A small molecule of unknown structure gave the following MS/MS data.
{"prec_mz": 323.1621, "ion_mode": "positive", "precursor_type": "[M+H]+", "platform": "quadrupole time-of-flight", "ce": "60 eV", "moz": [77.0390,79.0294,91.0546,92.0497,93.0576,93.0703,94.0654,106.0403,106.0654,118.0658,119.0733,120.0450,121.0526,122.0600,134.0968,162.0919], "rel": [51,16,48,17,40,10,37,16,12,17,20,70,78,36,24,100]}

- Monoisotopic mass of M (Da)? 322.1542
- Ion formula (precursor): C17H19N6O+
- Assign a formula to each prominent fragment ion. 162.0919 C10H12NO+, 134.0968 C9H12N+, 122.0600 C7H8NO+, 120.0450 C7H6NO+, 94.0654 C6H8N+, 93.0576 C6H7N+, 91.0546 C7H7+, 77.0390 C6H5+
- Identify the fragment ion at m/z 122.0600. C7H8NO+
- Identify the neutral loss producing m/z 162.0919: C7H7N5
- Candidate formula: C17H18N6O
- Compute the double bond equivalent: 12
- Which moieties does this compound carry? amide; pyrazole; pyrimidine
- Tentative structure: Cc1cc(C(=O)Nc2cnn(-c3ncccn3)c2)c(C)n1C1CC1
